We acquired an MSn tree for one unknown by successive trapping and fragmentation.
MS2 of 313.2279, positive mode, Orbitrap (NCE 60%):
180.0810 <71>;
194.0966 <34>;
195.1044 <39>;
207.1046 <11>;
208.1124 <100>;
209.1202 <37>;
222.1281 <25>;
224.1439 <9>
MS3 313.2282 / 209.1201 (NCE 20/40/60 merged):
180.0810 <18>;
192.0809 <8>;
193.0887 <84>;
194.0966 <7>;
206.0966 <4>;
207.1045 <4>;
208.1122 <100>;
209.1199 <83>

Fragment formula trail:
C20H29N2O+, minus C5H14NO gives C15H15N+
- which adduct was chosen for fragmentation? [M+H]+
- What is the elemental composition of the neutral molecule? C20H28N2O
- Write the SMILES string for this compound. CCc1cccc(CC)c1C(OCCN(C)C)c1ccncc1
